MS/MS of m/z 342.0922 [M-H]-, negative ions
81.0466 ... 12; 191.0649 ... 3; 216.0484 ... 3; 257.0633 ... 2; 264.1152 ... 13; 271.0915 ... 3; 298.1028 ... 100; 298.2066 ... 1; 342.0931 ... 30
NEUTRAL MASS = 343.0991
CANDIDATE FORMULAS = C25H13NO (-0.7 ppm), C17H17N3O3S (+1.2 ppm), C12H12F3N7O2 (-2.9 ppm), C14H13N7O4 (-10.0 ppm); 76 CHNOPSFCl formulas within 10 ppm
FORMULA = C17H17N3O3S
FRAGMENTS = 298.1028 C16H16N3OS-
SMILES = C=CCN(C(=O)c1ccc(C(=O)O)cn1)c1nc2c(s1)CCCC2
NAME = 6-[(prop-2-en-1-yl)(4,5,6,7-tetrahydro-1,3-benzothiazol-2-yl)carbamoyl]pyridine-3-carboxylic acid
INSTRUMENT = Bruker timsTOF Pro 2
COLLISION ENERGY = 20 eV
CCS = 192.7
